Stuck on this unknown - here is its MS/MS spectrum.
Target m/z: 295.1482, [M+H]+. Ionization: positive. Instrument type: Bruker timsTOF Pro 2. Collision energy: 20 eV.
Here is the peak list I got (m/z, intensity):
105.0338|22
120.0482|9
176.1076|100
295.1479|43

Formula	C15H22N2O2S
Smiles	CC(C)(CNC(=O)c1ccccc1)N1CCS(=O)CC1
